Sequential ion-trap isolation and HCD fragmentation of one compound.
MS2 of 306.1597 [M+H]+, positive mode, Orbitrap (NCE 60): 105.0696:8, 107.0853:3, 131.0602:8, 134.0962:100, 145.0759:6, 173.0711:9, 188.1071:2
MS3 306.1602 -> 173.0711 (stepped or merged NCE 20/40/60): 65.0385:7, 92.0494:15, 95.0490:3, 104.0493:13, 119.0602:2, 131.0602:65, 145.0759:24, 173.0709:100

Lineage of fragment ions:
C19H20N3O+ -(C9H11N)-> C10H9N2O+
Which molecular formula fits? C19H19N3O. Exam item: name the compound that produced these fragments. 4-(1H-benzimidazol-2-yl)-1-(2,3-dimethylphenyl)pyrrolidin-2-one. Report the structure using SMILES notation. Cc1cccc(N2CC(c3nc4ccccc4[nH]3)CC2=O)c1C.
